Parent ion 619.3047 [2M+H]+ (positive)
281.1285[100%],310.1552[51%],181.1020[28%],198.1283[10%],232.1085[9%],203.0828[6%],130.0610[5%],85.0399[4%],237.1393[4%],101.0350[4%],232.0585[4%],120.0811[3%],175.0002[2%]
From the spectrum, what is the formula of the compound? C18H19N3O2. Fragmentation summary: 310.1552 C18H20N3O2+; 281.1285 C17H17N2O2+; 232.1085 C12H14N3O2+; 198.1283 C14H16N+; 181.1020 C14H13+. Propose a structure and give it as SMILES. O=C1NCC(C(=O)NCC(c2ccccc2)c2ccccc2)N1. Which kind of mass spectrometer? Bruker timsTOF Pro 2. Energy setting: 40 eV. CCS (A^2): 249.5.
